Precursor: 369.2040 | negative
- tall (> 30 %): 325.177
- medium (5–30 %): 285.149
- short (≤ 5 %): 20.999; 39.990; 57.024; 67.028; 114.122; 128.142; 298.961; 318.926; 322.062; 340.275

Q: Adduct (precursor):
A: [M-H]-
Q: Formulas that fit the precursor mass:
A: C19H26N6O2 (-1.2 ppm), C16H35FN2O2S2 (-3.0 ppm), C14H29F3N6S (-3.7 ppm), C27H27F (+4.3 ppm), C17H33F2O4P (+7.6 ppm); 48 CHNOPSFCl formulas within 10 ppm
Q: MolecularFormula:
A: C19H26N6O2
Q: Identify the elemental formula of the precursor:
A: C19H25N6O2-
Q: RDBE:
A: 10
Q: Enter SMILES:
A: CC1Cc2c(C(=O)N3CCC(c4nncn4C4CC4)CC3)n[nH]c2C(C)O1
Q: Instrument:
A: Bruker timsTOF Pro 2
Q: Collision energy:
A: 40 eV
Q: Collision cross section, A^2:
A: 205.2
